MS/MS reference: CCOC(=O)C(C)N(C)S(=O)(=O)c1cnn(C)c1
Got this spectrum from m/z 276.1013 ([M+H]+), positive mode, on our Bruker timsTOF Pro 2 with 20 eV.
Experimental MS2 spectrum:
strong (>30%): 145.007 202.065
medium (5-30%): 138.023
weak (<5%): 166.054 276.102
Ion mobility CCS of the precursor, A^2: 164.0
